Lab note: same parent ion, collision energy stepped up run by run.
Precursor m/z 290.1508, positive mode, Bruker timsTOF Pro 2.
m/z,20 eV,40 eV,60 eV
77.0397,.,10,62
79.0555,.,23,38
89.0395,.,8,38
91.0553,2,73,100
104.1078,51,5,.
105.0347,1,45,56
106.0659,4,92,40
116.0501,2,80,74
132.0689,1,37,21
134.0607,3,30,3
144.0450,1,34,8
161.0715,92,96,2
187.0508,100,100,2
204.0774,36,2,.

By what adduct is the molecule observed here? [M+H]+. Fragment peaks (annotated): 204.0774 C10H10N3O2+, 187.0508 C10H7N2O2+, 161.0715 C9H9N2O+, 144.0450 C9H6NO+, 132.0689 C8H8N2+, 116.0501 C8H6N+, 104.1078 C5H14NO+, 79.0555 C6H7+. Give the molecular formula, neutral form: C15H19N3O3. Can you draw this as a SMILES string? CCC(CCO)NC(=O)Nc1cc(-c2ccccc2)on1.
